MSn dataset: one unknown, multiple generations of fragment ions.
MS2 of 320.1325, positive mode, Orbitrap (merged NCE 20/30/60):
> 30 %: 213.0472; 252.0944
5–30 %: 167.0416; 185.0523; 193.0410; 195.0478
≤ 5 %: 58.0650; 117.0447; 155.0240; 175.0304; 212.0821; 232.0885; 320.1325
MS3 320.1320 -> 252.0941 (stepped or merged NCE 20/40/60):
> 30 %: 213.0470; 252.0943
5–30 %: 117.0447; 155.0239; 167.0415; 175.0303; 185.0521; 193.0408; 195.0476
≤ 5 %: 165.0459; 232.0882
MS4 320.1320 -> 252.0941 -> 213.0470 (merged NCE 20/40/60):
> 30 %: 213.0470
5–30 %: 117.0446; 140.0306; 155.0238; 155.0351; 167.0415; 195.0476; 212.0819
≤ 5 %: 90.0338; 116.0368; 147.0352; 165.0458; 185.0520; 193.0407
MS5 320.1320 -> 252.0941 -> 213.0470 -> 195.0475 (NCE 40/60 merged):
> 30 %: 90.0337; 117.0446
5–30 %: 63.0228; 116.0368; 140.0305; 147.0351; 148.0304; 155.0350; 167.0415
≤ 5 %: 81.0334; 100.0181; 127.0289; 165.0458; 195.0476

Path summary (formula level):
C15H16F2N5O+ -(C3H4N2)-> C12H12F2N3O+ -(FH6N)-> C12H6FN2O+
Q: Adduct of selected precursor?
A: [M+H]+
Q: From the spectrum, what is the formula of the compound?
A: C15H15F2N5O
Q: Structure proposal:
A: CN(CCn1cccn1)C(=O)c1cccc2[nH]c(C(F)F)nc12
